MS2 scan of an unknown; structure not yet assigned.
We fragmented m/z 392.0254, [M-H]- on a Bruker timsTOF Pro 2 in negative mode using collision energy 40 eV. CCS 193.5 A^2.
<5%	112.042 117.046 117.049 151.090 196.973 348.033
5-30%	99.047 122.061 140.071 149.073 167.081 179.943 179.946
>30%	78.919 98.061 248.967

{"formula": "C16H16BrN3O4", "groups": "carboxylic acid; amide; benzene ring; aryl bromide", "smiles": "CC(NC(=O)C1(C(=O)O)CCC1)c1nc(-c2ccc(Br)cc2)no1"}
